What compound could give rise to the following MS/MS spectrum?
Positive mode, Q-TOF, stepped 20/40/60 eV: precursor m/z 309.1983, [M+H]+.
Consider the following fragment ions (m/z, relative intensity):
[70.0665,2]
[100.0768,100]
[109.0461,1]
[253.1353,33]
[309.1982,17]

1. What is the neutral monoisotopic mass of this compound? 308.1900
2. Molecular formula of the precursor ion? C17H26FN2O2+
3. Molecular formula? C17H25FN2O2
4. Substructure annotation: amide, tertiary amine, benzene ring, morpholine, aryl fluoride
5. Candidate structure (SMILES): CC(C)(C)N(Cc1cccc(F)c1)C(=O)CN1CCOCC1
